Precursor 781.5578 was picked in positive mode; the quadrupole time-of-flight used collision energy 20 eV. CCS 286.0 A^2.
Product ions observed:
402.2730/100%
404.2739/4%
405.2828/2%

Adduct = [2M+Na]+
Formula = C21H37N3O3
